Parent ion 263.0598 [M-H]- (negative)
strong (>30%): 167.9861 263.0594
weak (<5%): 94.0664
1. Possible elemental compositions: C8H10F2N4O4 (+0.2 ppm), C13H13ClN2O2 (+2.0 ppm), C8H14Cl2N6 (+5.2 ppm); 32 CHNOPSFCl formulas within 10 ppm
2. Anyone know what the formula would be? C13H13ClN2O2
3. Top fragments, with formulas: 167.9861 C7H3ClNO2-
4. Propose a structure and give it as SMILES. N#CC1(C(=O)Nc2ccc(Cl)cc2O)CCCC1
5. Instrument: Bruker timsTOF Pro 2
6. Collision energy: 20 eV
7. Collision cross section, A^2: 158.5
